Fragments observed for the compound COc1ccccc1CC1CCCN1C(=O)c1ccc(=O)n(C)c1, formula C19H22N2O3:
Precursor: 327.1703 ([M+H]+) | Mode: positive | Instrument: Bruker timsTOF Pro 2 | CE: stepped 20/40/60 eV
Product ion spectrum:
91.055 [7] [C7H7+], 95.013 [9], 108.045 [8] [C6H6NO+], 109.052 [9] [C6H7NO+], 121.065 [5] [C8H9O+], 136.040 [100] [C7H6NO2+], 138.054 [8] [C7H8NO2+], 327.171 [54] [C19H23N2O3+]
